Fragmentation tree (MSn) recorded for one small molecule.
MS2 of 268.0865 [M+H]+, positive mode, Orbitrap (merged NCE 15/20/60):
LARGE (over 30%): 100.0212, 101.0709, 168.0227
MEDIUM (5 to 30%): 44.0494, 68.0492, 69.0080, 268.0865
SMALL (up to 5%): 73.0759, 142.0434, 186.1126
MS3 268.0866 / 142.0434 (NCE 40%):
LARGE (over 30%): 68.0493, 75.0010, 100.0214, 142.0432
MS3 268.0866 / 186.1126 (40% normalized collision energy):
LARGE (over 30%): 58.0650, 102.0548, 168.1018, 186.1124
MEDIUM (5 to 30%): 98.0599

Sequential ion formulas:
C10H14N5O2S+, minus C5H6N2O2 gives C5H8N3S+
Neutral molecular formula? C10H13N5O2S
Connectivity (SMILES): s1nc(C2CC2)nc1NC(=O)NC1CCNC1=O
